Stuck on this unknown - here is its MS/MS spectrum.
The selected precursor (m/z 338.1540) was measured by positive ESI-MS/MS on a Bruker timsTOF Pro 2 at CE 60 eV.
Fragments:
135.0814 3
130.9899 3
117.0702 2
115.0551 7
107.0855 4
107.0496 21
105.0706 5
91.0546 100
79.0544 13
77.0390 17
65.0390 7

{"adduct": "[M+H]+", "formula": "C16H23N3O3S", "smiles": "CCOc1ccccc1CN(C)S(=O)(=O)c1cnn(C(C)C)c1"}
